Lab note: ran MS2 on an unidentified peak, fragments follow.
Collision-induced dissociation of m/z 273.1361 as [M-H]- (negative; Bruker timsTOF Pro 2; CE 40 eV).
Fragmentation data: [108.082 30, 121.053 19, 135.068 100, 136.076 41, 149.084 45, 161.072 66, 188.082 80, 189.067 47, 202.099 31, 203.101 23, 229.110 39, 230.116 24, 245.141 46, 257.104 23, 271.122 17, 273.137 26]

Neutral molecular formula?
C14H18N4O2
Groups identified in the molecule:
amide, phenol, pyridine, pyrazole
What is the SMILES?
CC(C)c1cc(C(=O)N(C)c2cnn(C)c2)cc(O)n1
